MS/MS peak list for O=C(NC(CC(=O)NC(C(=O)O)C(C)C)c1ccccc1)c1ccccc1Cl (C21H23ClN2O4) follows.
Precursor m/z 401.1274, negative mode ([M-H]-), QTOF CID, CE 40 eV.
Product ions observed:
103.0554 = 22 "C8H7-", 114.0913 = 4 "C6H12NO-", 116.0720 = 100 "C5H10NO2-", 124.0763 = 5 "C7H10NO-", 131.0501 = 38 "C9H7O-", 154.0050 = 3 "C7H5ClNO-", 202.1235 = 75 "C13H16NO-", 246.1131 = 10 "C14H16NO3-"
